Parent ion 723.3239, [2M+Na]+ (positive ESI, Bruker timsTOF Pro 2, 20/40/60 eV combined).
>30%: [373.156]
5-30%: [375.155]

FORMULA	C18H26N2O3S
PRECURSOR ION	C36H52N4NaO6S2+
FRAGMENTS	373.156 C18H26N2NaO3S+
